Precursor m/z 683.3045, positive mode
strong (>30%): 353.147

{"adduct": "[2M+Na]+", "formula": "C18H22N2O4", "fragments": "353.147 C18H22N2NaO4+", "instrument": "Bruker timsTOF Pro 2", "collision_energy": "20 eV", "ccs": "259.9"}
